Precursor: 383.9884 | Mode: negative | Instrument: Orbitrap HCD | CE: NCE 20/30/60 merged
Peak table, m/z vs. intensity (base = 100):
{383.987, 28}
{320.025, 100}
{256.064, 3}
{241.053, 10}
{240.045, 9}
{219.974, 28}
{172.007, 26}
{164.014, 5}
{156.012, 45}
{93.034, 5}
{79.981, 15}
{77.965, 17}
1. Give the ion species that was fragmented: [M-H]-
2. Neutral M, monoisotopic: 384.9958
3. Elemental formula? C14H12ClN3O4S2
4. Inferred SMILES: NS(=O)(=O)c1ccc(S(=O)(=O)Nc2cccc3c(Cl)c[nH]c23)cc1
5. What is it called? Indisulam
